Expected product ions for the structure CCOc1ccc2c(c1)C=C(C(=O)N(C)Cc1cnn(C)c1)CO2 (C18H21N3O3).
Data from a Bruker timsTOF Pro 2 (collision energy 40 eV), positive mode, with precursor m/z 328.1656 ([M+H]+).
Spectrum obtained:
strong (>30%): 95.061
medium (5-30%): 147.045 175.076 203.071
weak (<5%): 121.066 124.087 131.050 149.059 175.040 204.070
Ion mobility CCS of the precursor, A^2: 193.6
